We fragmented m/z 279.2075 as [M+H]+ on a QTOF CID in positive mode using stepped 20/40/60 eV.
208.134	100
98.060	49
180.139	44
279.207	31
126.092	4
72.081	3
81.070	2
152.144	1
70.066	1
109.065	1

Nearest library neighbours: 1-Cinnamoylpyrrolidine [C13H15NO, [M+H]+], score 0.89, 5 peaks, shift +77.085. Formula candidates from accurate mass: C9H26N8S (+0.4 ppm), C13H27FN2O3 (-1.2 ppm), C16H26N2O2 (+2.9 ppm), C14H31O3P (-3.1 ppm), C15H31ClO2 (-3.7 ppm); 8 CHNOPSFCl formulas within 10 ppm. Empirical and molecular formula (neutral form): C16H26N2O2. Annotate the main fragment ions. 208.134 C12H18NO2+, 180.139 C11H18NO+, 126.092 C7H12NO+, 98.060 C5H8NO+. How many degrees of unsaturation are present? 5. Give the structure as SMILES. O=C(C1CCC(C(=O)N2CCCC2)CC1)N1CCCC1. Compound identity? 1-[4-(pyrrolidine-1-carbonyl)cyclohexanecarbonyl]pyrrolidine.
